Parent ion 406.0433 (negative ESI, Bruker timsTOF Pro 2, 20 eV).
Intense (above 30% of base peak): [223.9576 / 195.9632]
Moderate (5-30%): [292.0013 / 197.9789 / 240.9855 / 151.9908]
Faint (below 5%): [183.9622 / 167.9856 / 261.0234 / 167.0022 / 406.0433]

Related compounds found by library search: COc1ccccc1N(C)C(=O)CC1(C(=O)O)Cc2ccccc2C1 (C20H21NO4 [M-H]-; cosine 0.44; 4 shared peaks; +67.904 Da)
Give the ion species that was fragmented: [M-H]-
Neutral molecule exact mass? 407.0507
Candidate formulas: C18H15ClFN3O3S (-0.2 ppm), C14H11ClFN9OS (+6.4 ppm), C8H18ClF4N5O3S2 (+7.4 ppm), C14H21Cl2F2NO4S (-7.5 ppm); 228 CHNOPSFCl formulas within 10 ppm
So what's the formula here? C18H15ClFN3O3S
Which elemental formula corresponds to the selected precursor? C18H14ClFN3O3S-
Which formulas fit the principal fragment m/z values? 223.9576 C9H3ClNO2S-; 197.9789 C8H5ClNOS-; 195.9632 C8H3ClNOS-; 183.9622 C7H3ClNOS-; 151.9908 C7H3ClNO-
What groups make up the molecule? amide, thioether, benzene ring, aryl fluoride, aryl chloride
Structure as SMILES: NC(=O)CCN(C(=O)CSc1nc2cc(Cl)ccc2o1)c1ccc(F)cc1
Identify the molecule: 3-{2-[(5-chloro-1,3-benzoxazol-2-yl)sulfanyl]-N-(4-fluorophenyl)acetamido}propanamide
